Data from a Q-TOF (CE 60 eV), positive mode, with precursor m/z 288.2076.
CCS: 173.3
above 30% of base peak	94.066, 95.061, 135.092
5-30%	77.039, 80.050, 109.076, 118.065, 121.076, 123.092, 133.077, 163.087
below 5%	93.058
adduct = [M+H]+
neutral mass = 287.1998
precursor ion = C17H26N3O+
fragments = 135.092 C8H11N2+, 133.077 C8H9N2+, 121.076 C7H9N2+, 109.076 C6H9N2+, 95.061 C5H7N2+, 94.066 C6H8N+, 80.050 C5H6N+, 77.039 C6H5+
formula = C17H25N3O
rdbe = 7
groups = amide; imidazole
smiles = C1CC1CN(CC1CC1)C(=O)C1CCc2cnc(C)n2C1
